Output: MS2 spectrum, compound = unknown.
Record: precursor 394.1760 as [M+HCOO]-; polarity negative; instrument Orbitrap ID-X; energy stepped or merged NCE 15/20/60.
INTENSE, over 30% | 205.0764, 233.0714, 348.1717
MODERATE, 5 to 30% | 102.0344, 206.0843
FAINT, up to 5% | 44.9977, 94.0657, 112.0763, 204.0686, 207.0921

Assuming [M+HCOO]-, subtracting the adduct gives 394.1760 - 44.9982 = 349.1778 Da for the neutral.
Mass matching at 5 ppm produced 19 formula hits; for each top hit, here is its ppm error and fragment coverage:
C11H21F2N9O2 -2.4 ppm, 96%
C21H23N3O2 -3.5 ppm, 100%
C12H25FN7O2P -3.8 ppm, 99%
C14H28F4NO2P -4.5 ppm, 92%
Result: C21H23N3O2 explains the most MS/MS signal at -3.5 ppm, RDBE 12.
Here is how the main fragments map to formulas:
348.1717 C21H22N3O2-, loss of formic acid from the adduct (CH2O2)
233.0714 C15H9N2O-, loss of C7H15NO3
207.0921 C14H11N2-, loss of C8H13NO4
206.0843 C14H10N2-, loss of C8H14NO4
205.0764 C14H9N2-, loss of C8H15NO4
Fragment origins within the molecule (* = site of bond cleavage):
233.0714 *C(=O)Nc1c(-c2ccccc2)[nH]c2ccccc12
207.0921 *Nc1c(-c2ccccc2)[nH]c2ccccc12
206.0843 *Nc1c(-c2ccccc2)[nH]c2ccccc12
205.0764 *Nc1c(-c2ccccc2)[nH]c2ccccc12
Our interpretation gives rac-(2R,5S)-5-hydroxy-2-methyl-N-(2-phenyl-1H-indol-3-yl)piperidine-1-carboxamide (C21H23N3O2): CC1CCC(O)CN1C(=O)Nc1c(-c2ccccc2)[nH]c2ccccc12
Heads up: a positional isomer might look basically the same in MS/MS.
